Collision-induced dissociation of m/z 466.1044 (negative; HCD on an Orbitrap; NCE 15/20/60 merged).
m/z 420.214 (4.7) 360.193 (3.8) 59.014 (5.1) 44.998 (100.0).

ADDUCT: [M+HCOO]-
FORMULA: C20H18F3N3O2S
RDBE: 12
GROUPS: sulfonamide; benzene ring; pyrazole; trifluoromethyl
SMILES: Cn1cc(S(=O)(=O)N2Cc3ccccc3C(c3ccccc3)C2)c(C(F)(F)F)n1
